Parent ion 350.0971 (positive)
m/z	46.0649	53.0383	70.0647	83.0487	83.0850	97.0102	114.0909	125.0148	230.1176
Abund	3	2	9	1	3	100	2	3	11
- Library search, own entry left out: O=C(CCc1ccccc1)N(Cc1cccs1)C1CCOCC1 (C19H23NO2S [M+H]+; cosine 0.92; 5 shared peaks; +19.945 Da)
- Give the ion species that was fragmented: [M+H]+
- What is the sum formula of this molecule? C18H20ClNO2S
- Do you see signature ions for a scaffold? 125.0148 = chlorobenzyl
- What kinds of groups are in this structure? amide; benzene ring; thiophene; aryl chloride
- Write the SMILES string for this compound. C1CC(N(Cc2cccs2)C(=O)Cc2ccccc2Cl)CCO1
- Instrument: Orbitrap ID-X
- Collision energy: NCE 60
